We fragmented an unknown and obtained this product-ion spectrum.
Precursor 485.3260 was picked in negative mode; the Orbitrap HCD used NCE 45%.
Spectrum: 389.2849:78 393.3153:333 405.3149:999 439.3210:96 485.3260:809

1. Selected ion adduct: [M-H]-
2. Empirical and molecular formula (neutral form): C30H46O5
3. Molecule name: Quillaic acid
4. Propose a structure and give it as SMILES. CC1(C)CCC2(C(=O)O)C(O)CC3(C)C(=CCC4C5(C)CCC(O)C(C)(C=O)C5CCC43C)C2C1
5. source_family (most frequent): Quillajaceae
